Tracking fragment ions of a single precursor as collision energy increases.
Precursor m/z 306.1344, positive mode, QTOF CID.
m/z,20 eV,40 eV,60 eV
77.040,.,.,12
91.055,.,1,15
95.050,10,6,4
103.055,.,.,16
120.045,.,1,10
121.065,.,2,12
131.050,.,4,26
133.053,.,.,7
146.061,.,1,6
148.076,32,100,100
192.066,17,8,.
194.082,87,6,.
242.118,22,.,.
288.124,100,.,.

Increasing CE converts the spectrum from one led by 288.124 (C16H18NO4+) to one led by 148.076 (C9H10NO+).
Adduct	[M+H]+
Fragments	288.124 C16H18NO4+, 242.118 C15H16NO2+, 194.082 C10H12NO3+, 192.066 C10H10NO3+, 148.076 C9H10NO+, 131.050 C9H7O+, 121.065 C8H9O+, 103.055 C8H7+
Formula	C16H19NO5
Smiles	O=C(O)C1c2ccccc2OCCN1C(=O)CC1(O)CCC1
